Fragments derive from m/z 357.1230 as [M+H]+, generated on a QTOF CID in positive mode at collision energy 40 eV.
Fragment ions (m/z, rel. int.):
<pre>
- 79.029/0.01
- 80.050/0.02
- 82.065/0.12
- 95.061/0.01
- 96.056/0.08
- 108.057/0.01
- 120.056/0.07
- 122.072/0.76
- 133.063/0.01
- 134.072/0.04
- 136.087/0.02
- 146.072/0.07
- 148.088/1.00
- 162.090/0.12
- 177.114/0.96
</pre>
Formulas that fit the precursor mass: C17H17ClN6O (+1.4 ppm), C17H16F4N2O2 (+2.6 ppm), C9H15F3N8O4 (-3.1 ppm), C19H17FN2O4 (-4.2 ppm), C19H23ClF2S (-5.6 ppm); 101 CHNOPSFCl formulas within 10 ppm. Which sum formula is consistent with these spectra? C17H17ClN6O. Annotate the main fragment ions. 177.114 C9H13N4+, 148.088 C8H10N3+, 122.072 C6H8N3+, 96.056 C4H6N3+, 82.065 C5H8N+. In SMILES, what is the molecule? n1cccnc1N1CCN(Cc2nc3cc(Cl)ccc3c(=O)[nH]2)CC1.
